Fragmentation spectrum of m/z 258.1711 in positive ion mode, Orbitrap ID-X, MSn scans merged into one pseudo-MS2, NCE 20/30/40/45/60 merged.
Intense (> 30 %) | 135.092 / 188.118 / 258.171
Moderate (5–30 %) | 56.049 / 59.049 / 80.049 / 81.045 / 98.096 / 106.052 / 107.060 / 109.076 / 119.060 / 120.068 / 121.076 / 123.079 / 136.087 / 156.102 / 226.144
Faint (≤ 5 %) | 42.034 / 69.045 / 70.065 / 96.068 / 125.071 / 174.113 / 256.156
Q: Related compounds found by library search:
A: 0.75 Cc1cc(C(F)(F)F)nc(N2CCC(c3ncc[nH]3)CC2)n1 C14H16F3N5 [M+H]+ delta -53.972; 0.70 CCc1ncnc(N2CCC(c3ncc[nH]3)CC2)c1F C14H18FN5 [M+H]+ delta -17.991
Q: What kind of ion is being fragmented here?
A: [M+H]+
Q: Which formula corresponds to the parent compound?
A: C14H19N5
Q: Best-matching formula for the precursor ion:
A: C14H20N5+
Q: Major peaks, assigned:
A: 188.118 C11H14N3+; 135.092 C8H11N2+; 121.076 C7H9N2+; 107.060 C6H7N2+; 80.049 C5H6N+
Q: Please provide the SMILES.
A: Cc1cnc(C)c(N2CCC(c3ncc[nH]3)CC2)n1
